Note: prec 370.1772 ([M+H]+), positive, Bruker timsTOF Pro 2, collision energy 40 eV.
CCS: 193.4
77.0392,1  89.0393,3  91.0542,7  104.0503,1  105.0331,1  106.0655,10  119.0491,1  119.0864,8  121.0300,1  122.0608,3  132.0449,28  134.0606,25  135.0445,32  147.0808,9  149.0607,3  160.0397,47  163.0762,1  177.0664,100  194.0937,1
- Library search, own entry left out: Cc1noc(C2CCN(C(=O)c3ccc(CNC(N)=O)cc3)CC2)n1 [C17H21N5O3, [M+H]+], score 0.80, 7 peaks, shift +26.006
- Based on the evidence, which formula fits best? C20H23N3O4
- Anything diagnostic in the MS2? 91.0542 = benzyl/tropylium
- Propose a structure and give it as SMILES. CC(C)(CNC(=O)c1ccc(CNC(N)=O)cc1)c1ccc2c(c1)OCO2
